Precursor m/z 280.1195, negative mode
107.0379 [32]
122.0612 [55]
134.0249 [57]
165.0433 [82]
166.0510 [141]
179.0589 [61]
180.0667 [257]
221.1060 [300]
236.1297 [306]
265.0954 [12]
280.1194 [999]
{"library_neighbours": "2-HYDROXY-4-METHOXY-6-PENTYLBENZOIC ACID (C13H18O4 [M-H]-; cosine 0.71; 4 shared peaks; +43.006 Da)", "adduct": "[M-H]-", "candidate_formulas": "C15H23NS2 (-1.5 ppm), C14H19NO5 (+1.6 ppm), C7H17ClFN9 (-4.2 ppm), C12H24FNOS2 (-5.5 ppm), C14H20ClN3O (-9.7 ppm); 15 CHNOPSFCl formulas within 10 ppm", "formula": "C14H19NO5", "fragments": "236.1297 C13H18NO3-, 221.1060 C12H15NO3-, 180.0667 C9H10NO3-, 166.0510 C8H8NO3-, 165.0433 C8H7NO3-", "smiles": "COc1ccc(NC(=O)COC(C)(C)C)c(C(=O)O)c1", "name": "2-[2-(tert-butoxy)acetamido]-5-methoxybenzoic acid", "instrument": "Bruker timsTOF Pro 2", "collision_energy": "20 eV", "ccs": "169.3"}
